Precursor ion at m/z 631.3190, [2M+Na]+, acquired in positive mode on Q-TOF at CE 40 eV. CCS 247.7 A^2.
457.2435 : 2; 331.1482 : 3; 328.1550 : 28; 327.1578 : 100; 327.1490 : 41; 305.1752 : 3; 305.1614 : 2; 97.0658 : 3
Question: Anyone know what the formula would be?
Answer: C14H20N6O2
Question: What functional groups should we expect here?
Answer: amide; pyrazole
Question: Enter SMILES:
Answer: CCc1nc(C(C)NC(=O)c2c[nH]nc2C2CCOC2)n[nH]1
